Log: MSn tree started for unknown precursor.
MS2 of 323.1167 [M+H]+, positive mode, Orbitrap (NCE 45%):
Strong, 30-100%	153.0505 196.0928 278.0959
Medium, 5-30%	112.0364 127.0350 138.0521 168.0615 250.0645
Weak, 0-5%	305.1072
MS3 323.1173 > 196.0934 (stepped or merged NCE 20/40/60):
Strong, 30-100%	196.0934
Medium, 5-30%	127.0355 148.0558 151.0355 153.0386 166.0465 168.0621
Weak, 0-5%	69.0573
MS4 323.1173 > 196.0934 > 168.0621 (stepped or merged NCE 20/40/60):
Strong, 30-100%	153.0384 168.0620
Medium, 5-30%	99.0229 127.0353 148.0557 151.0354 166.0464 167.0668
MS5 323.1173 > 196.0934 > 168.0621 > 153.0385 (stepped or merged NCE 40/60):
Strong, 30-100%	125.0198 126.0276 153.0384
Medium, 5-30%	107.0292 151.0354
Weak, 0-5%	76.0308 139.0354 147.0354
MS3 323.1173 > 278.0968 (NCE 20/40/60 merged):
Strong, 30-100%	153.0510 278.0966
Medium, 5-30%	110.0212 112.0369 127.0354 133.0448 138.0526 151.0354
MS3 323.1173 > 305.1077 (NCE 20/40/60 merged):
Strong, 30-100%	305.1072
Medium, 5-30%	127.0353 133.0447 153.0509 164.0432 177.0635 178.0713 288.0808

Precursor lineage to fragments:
C14H16F5N2O+ -(C3H4F3NO)-> C11H12F2N+ -(C2H4)-> C9H8F2N+ -(CH3)-> C8H5F2N+
C14H16F5N2O+ -(CH3NO)-> C13H13F5N+
C14H16F5N2O+ -(H2O)-> C14H14F5N2+
- Elemental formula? C14H15F5N2O
- Structure, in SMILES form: NC1CCC(c2cccc(F)c2F)CN(CC(F)(F)F)C1=O
